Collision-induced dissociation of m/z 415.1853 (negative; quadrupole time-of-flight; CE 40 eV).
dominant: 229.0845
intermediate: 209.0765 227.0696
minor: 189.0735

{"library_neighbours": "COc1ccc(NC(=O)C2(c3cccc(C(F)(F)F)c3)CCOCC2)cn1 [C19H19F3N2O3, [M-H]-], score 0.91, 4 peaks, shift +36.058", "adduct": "[M+HCOO]-", "candidate_formulas": "C19H25F3N2O2 (+0.8 ppm), C17H30F3O3P (-3.7 ppm), C12H22F4N8O (+4.9 ppm), C16H34O5S2 (+6.3 ppm), C18H31N2O2PS (+7.3 ppm); 60 CHNOPSFCl formulas within 10 ppm", "formula": "C19H25F3N2O2", "fragments": "229.0845 C12H12F3O-, 227.0696 C12H10F3O-", "smiles": "CC(NC(=O)NCC1(c2cccc(C(F)(F)F)c2)CCOCC1)C1CC1"}
